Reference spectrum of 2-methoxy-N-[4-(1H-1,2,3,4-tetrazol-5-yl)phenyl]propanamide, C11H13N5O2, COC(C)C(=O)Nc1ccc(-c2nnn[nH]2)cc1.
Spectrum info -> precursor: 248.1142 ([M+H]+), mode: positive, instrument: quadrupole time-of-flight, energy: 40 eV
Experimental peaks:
+++ (above 30% of base peak): m/z 119.061	145.076
++ (5-30%): m/z 65.039	92.049 [C6H6N+]	120.045 [C7H6NO+]	205.096
+ (below 5%): m/z 77.038 [C6H5+]	78.046 [C6H6+]	102.032 [C7H4N+]	117.057 [C8H7N+]
CCS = 160.8
